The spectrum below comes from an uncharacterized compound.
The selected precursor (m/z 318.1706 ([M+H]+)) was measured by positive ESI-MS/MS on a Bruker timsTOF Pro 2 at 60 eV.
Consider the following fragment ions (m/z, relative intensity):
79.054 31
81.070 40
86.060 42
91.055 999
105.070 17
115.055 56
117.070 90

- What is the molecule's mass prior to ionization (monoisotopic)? 317.1627
- Single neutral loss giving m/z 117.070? C9H15NO4
- Are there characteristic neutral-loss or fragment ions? 91.055 = benzyl/tropylium
- What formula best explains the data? C18H23NO4
- Output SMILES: O=C(O)C1CN(C(=O)C2CCC(c3ccccc3)CC2)CCO1
